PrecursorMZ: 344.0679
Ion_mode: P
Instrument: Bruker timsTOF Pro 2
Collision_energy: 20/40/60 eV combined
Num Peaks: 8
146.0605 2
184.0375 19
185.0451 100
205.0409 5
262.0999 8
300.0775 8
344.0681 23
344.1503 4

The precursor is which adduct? [M+Na]+
Predicted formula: C14H15N3O4S
Major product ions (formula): 300.0775 C13H15N3NaO2S+; 185.0451 C9H8NNaO2+; 184.0375 C9H7NNaO2+
Annotation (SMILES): Cc1c(S(=O)(=O)N2CCc3cccc(C(=O)O)c32)cnn1C
